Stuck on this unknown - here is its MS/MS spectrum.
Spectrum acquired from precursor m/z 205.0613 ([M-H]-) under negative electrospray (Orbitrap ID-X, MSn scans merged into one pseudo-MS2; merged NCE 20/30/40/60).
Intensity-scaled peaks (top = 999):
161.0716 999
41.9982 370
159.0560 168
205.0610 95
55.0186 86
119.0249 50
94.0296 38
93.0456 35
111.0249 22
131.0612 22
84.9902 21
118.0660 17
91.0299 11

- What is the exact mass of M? 206.0691
- Deduce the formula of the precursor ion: C10H9N2O3-
- State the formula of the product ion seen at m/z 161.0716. C9H9N2O-
- Neutral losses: CO2 (carbon dioxide) to 161.0716, CH2O2 (formic acid (or H2O + CO)) to 159.0560
- Which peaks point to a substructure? 41.9982 = cyanate
- What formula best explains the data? C10H10N2O3
- SMILES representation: CC1(C(=O)O)CC(=O)N=C2C=CC=CN21
